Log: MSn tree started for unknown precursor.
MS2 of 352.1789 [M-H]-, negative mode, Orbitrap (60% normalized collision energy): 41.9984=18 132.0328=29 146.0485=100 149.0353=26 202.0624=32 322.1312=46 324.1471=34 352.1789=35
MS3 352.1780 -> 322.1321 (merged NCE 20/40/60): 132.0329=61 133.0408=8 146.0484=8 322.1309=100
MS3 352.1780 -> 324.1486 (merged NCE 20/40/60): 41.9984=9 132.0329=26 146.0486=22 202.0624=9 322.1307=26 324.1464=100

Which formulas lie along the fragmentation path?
C19H22N5O2- -(C2H6)-> C17H16N5O2-
C19H22N5O2- -(C2H4)-> C17H18N5O2-
Q: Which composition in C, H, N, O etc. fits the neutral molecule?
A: C19H23N5O2
Q: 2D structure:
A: CCn1cc(C2CCN(C(=O)c3ccc4[nH]c(=O)n(C)c4c3)CC2)cn1
